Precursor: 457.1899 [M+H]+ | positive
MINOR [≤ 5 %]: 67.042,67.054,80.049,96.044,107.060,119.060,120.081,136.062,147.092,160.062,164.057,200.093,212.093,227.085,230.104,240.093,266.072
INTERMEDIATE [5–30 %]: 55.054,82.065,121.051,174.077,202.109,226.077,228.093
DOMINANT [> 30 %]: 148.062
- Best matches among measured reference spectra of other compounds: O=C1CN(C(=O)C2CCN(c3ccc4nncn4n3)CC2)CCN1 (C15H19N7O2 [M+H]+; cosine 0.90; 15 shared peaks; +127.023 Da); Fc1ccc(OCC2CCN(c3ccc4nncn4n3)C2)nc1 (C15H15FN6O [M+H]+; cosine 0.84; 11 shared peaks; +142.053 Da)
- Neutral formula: C24H21FN8O
- Which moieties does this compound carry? amide, benzene ring, piperidine, imidazole, aryl fluoride
- Structural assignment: O=C(Nc1ccc2nc(-c3cccc(F)c3)[nH]c2c1)C1CCN(c2ccc3nncn3n2)CC1
- Which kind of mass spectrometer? Orbitrap ID-X
- Which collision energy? NCE 60
